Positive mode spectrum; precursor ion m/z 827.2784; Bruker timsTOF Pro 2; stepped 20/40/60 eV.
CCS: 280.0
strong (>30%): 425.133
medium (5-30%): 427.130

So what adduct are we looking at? [2M+Na]+. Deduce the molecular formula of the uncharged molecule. C21H26N2O2S2.
